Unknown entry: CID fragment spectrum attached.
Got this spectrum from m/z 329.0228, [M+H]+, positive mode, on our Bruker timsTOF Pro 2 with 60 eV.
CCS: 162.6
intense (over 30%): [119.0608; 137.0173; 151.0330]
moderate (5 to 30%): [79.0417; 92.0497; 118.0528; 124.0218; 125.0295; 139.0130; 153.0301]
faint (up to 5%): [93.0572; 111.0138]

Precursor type [M+H]+; M(neutral) = 329.0228 - 1.0073 = 328.0155 Da.
For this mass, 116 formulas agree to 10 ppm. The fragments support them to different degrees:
C9H7F3N2O8 +0.2 ppm, 100%
C15H8N2O5S +0.4 ppm, 100%
C13H10F2N2O2S2 +1.1 ppm, 100%
C10H11F3N2O3S2 -2.4 ppm, 100%
C9H14Cl2N4O3S -2.6 ppm, 100%
Coverage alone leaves C13H10F2N2O2S2 and C9H7F3N2O8 tied. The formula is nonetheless C13H10F2N2O2S2 (+1.1 ppm, RDBE 9).
Interpretation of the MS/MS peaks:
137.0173 C6H5N2S+, loss of C7H6F2O2S
125.0295 C6H7NS+, loss of C7H4F2NO2S
124.0218 C6H6NS+, loss of C7H5F2NO2S
119.0608 C7H7N2+, loss of C6H4F2O2S2
118.0528 C7H6N2+, loss of C6H5F2O2S2
111.0138 C5H5NS+, loss of C8H6F2NO2S
79.0417 C5H5N+, loss of C8H6F2NO2S2
Suggested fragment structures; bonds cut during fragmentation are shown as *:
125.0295 *CSc1ccncc1*
124.0218 *CSc1ccncc1*
111.0138 *Sc1ccncc1*
79.0417 *c1ccncc1*
Note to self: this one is O=S(=O)(c1ccc(F)cc1F)N1CCSc2ccncc21, C13H10F2N2O2S2.
